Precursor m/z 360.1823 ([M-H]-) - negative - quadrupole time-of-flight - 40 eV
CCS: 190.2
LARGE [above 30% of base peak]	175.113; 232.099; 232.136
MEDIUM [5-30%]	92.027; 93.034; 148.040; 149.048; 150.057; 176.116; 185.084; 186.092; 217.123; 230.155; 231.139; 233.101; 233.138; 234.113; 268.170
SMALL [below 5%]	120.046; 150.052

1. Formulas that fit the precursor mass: C20H27NO5 (+1.8 ppm), C18H29F2NO2S (+2.4 ppm), C18H24FN5O2 (-5.1 ppm); 44 CHNOPSFCl formulas within 10 ppm
2. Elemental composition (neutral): C20H27NO5
3. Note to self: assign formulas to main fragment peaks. 232.136 C14H18NO2-, 232.099 C13H14NO3-, 175.113 C12H15O-
4. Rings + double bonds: 8
5. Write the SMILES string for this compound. O=C(O)CN(C(=O)c1cccc(OC2CCCCC2)c1)C1CCOCC1
6. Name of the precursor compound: 2-{1-[3-(cyclohexyloxy)phenyl]-N-(oxan-4-yl)formamido}acetic acid
